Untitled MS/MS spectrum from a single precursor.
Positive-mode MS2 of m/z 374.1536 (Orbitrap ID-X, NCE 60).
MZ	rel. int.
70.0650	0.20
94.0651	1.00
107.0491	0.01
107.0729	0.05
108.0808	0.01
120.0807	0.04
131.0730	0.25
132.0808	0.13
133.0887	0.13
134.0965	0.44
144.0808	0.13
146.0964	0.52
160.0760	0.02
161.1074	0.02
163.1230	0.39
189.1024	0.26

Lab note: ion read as [M+H]+, so M = 374.1536 - 1.0073 = 373.1463 Da.
Accurate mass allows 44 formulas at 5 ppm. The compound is C19H23N3O3S (+0.8 ppm, 10 rings plus double bonds).
Taking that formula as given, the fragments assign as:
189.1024 C11H13N2O+, loss of C8H11NO2S
163.1230 C10H15N2+, loss of C9H9NO3S
146.0964 C10H12N+, loss of C9H12N2O3S
134.0965 C9H12N+, loss of C10H12N2O3S
94.0651 C6H8N+, loss of C13H16N2O3S
Substructures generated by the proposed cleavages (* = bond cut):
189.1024 *C(=O)N1CCCC1c1cccc(C)n1
163.1230 *N1CCCC1c1cccc(C)n1
146.0964 *CCCC(*)c1cccc(C)n1
134.0965 *CCC(*)c1cccc(C)n1
Compound: Cc1cccc(C2CCCN2C(=O)NCc2ccc(S(C)(=O)=O)cc2)n1; Formula: C19H23N3O3S
